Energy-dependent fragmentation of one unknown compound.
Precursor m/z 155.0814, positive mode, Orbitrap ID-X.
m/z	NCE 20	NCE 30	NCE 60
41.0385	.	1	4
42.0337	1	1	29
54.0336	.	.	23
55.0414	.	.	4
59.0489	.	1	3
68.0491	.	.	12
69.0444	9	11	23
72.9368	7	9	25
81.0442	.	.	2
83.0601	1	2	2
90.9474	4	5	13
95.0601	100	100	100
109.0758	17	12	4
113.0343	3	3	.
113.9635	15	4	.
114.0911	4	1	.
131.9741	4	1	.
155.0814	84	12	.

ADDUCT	[M+H]+
FRAGMENTS	109.0758 C6H9N2+; 95.0601 C5H7N2+; 69.0444 C3H5N2+
FORMULA	C7H10N2O2
SMILES	Cn1cc(CCC(=O)O)cn1
